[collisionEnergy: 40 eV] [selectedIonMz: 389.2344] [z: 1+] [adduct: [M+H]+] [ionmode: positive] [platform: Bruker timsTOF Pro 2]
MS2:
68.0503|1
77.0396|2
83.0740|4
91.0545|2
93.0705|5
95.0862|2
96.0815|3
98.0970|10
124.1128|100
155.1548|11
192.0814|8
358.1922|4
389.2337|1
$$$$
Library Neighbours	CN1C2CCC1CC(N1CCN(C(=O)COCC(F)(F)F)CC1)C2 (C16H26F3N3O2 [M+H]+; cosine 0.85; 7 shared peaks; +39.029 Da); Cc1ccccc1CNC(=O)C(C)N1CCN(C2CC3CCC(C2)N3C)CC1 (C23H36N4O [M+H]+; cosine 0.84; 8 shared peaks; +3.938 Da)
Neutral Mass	388.2263
Candidate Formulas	C24H28N4O (+2.1 ppm), C22H33N2O2P (-2.2 ppm), C17H35ClF2N2O3 (-8.5 ppm), C16H29FN6O4 (+9.5 ppm); 53 CHNOPSFCl formulas within 10 ppm
Formula	C24H28N4O
Fragments	358.1922 C23H24N3O+, 192.0814 C14H10N+, 155.1548 C9H19N2+, 124.1128 C8H14N+, 98.0970 C6H12N+, 93.0705 C7H9+, 83.0740 C5H9N+
Neutral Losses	CH5N (methylamine) to 358.1922
Diagnostic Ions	91.0545 = benzyl/tropylium
Groups	tertiary amine; nitrile; urea; benzene ring; piperidine; pyrrolidine
Smiles	CN(C(=O)NCc1ccc(-c2ccccc2C#N)cc1)C1CC2CCC(C1)N2C
